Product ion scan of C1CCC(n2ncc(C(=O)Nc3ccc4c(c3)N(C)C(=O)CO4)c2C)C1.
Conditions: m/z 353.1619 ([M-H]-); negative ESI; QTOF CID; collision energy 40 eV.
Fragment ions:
- strong (30-100%): 149.1084 [C9H13N2-]
- medium (5-30%): 296.1409 [C17H18N3O2-], 81.0464 [C4H5N2-], 161.0358 [C8H5N2O2-], 120.0455 [C7H6NO-], 311.1526 [C17H19N4O2-], 135.0561 [C7H7N2O-], 353.1627 [C19H21N4O3-]
